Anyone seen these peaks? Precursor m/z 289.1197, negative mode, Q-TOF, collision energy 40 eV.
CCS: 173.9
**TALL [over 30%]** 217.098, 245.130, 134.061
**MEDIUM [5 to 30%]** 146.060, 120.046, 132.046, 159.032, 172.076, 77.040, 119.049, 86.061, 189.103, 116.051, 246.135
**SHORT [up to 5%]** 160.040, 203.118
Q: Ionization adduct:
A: [M-H]-
Q: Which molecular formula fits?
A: C15H18N2O4
Q: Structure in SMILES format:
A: CCN1CCCN(C(=O)c2cccc(C(=O)O)c2)CC1=O
